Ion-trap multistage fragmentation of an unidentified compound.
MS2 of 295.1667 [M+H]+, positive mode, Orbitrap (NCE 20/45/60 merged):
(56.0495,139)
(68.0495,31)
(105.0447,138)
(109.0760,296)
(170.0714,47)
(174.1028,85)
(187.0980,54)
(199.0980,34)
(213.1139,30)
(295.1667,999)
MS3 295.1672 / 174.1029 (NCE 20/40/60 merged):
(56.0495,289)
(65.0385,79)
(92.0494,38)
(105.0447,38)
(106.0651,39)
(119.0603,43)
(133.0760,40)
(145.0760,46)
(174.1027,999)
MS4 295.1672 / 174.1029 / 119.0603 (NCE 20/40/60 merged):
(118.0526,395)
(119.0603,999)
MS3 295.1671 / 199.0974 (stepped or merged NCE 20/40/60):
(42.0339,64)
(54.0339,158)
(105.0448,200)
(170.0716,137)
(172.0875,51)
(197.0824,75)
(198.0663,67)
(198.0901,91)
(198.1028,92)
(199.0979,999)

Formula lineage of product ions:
C16H19N6+, minus C5H8N2 gives C11H11N4+
- Top-ranked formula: C16H18N6
- SMILES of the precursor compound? Cc1cc(Nc2c(C)nn(C)c2C)nc(-c2cccnc2)n1
